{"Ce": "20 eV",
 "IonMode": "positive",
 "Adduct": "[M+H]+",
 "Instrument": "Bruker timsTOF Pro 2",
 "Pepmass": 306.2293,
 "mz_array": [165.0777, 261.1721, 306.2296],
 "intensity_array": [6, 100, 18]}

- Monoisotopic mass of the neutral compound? 305.2216
- Which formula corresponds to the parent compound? C16H27N5O
- Which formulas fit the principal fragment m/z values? 261.1721 C14H21N4O+, 165.0777 C7H9N4O+
- Anyone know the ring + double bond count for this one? 6
- Putative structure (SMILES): CN(C)CCN(CC1CCCCC1)C(=O)c1cncnc1N
